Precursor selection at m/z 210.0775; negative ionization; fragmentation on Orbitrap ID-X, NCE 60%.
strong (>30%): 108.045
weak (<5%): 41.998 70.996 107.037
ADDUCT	[M-H]-
NEUTRAL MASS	211.0845
CANDIDATE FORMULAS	C10H13NO4 (+1.5 ppm), C8H15F2NOS (+2.5 ppm), C7H14FNO5 (-3.9 ppm), C11H9N5 (-4.8 ppm)
FORMULA	C10H13NO4
PRECURSOR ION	C10H12NO4-
FRAGMENTS	108.045 C6H6NO-
NAME	2-hydroxy-2-methyl-3-(6-methyl-2-oxo-1,2-dihydropyridin-1-yl)propanoic acid
SMILES	Cc1cccc(=O)n1CC(C)(O)C(=O)O
